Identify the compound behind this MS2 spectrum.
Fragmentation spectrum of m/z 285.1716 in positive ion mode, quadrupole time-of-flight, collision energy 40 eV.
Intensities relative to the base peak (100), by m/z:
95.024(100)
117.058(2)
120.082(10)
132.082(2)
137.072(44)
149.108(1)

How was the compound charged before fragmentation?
[M+H]+
Peak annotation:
137.072 C7H9N2O+; 120.082 C8H10N+; 95.024 C4H3N2O+
Composition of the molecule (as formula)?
C16H20N4O
Degree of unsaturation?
9
What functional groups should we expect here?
amide, pyridine, pyrrolidine, pyrazole
Compound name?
4-{1-[1-(propan-2-yl)-1H-pyrazole-3-carbonyl]pyrrolidin-3-yl}pyridine
Canonical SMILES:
CC(C)n1ccc(C(=O)N2CCC(c3ccncc3)C2)n1
